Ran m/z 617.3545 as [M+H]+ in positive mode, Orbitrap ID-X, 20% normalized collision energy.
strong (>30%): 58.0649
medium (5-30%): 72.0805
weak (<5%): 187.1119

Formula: C32H48N4O8
Smiles: COC1C=CC=C(C)C(=O)NC2=CC(=O)C(NCCN(C)C)=C(CC(C)CC(OC)C(O)C(C)C=C(C)C1OC(N)=O)C2=O
Name: alvespimycin
